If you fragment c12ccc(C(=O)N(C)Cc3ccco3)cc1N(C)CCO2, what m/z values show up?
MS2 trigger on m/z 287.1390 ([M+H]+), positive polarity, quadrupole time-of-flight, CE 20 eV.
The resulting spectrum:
81.0341	119
148.0761	22
149.0838	25
162.0918	45
176.0712	999
206.1054	82
219.1130	43
287.1394	85
CCS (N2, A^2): 166.2
